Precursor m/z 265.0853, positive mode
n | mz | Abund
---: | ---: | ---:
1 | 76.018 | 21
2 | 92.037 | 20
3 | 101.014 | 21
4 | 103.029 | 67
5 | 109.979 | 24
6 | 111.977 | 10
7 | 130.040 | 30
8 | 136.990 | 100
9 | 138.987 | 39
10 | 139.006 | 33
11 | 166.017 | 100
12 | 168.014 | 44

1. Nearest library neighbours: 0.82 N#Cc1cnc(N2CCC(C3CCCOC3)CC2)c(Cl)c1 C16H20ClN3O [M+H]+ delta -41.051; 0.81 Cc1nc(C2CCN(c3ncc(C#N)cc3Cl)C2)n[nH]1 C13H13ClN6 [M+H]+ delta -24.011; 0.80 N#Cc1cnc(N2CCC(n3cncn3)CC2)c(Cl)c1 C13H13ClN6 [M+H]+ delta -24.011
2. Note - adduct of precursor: [M+H]+
3. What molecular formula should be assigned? C12H13ClN4O
4. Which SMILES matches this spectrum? CC1C(=O)NCCCN1c1ncc(C#N)cc1Cl
5. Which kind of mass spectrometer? Bruker timsTOF Pro 2
6. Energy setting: 60 eV
7. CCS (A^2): 157.7
